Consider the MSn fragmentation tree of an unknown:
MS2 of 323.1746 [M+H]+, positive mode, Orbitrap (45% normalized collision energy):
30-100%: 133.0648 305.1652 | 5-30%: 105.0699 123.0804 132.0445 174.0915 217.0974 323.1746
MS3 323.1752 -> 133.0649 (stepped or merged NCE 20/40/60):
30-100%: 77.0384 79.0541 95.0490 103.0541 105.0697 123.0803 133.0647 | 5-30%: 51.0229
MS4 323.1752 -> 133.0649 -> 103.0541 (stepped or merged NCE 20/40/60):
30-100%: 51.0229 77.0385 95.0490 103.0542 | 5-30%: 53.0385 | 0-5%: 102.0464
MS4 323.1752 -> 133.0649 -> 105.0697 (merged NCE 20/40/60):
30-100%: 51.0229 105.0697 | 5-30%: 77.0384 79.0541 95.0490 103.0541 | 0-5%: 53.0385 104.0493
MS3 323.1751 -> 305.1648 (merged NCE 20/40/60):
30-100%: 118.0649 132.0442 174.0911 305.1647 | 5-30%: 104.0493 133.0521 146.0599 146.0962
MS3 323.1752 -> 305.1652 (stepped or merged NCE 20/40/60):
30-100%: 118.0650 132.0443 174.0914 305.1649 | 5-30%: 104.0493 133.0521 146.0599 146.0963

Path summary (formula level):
C20H23N2O2+ -(C11H14N2O)-> C9H9O+ -(CH2O)-> C8H7+
C20H23N2O2+ -(C11H14N2O)-> C9H9O+ -(CO)-> C8H9+
C20H23N2O2+ -(H2O)-> C20H21N2O+
C20H23N2O2+ -(H2O)-> C20H21N2O+
Formula: C20H22N2O2
Smiles: Cc1cc(C)cc(C(=O)Nc2cccc(N3CCCCC3=O)c2)c1
